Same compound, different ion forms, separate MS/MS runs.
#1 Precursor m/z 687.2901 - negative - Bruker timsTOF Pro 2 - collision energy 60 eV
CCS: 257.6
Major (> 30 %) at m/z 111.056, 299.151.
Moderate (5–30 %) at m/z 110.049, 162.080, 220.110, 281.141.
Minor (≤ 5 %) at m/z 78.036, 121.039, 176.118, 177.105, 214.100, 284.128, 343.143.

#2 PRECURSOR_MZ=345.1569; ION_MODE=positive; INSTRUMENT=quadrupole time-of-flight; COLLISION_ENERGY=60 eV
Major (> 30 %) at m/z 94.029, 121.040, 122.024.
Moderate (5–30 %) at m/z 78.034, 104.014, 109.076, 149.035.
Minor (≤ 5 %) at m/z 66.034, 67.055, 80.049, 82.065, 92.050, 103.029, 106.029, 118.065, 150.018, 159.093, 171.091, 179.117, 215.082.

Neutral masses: 344.1487 from 687.2901 as [2M-H]-, 344.1496 from 345.1569 as [M+H]+.
FORMULA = C17H20N4O4
FRAGMENTS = from the [M+H]+ precursor, 122.024 C6H4NO2+; 121.040 C6H5N2O+; 109.076 C6H9N2+; 104.014 C6H2NO+; 94.029 C5H4NO+
SMILES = CC(C)c1nc(C2(NC(=O)c3cccc(C(=O)O)n3)CCCC2)no1
